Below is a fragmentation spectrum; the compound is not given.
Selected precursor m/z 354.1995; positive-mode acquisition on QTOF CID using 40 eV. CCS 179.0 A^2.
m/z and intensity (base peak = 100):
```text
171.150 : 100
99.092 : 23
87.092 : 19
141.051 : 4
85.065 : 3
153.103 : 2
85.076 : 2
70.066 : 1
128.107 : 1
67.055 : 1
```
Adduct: [M+H]+
Formula: C18H25F2N3O2
Smiles: O=C(NCCc1c(F)cccc1F)N1CCN(C2CCOCC2)CC1
Name: N-[2-(2,6-difluorophenyl)ethyl]-4-(oxan-4-yl)piperazine-1-carboxamide
